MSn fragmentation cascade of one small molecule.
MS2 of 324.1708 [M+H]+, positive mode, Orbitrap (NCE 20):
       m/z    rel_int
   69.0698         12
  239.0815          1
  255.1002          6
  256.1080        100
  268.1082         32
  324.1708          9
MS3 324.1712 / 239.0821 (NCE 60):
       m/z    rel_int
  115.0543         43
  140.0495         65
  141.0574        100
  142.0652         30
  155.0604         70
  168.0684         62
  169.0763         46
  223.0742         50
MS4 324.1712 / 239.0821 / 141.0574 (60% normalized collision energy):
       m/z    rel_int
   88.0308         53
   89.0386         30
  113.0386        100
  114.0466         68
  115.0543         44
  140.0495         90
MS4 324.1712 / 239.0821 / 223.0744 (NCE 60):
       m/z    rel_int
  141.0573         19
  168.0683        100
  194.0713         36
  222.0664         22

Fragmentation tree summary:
C19H22N3O2+, minus C5H11N gives C14H11N2O2+, minus C4H4NO2 gives C10H7N+
1. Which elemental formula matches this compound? C19H21N3O2
2. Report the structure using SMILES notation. C=CC(C)(C)c1[nH]c2ccccc2c1C=C1NC(=O)C(C)NC1=O
3. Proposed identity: neoechinulin A
4. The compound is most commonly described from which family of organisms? Trichocomaceae
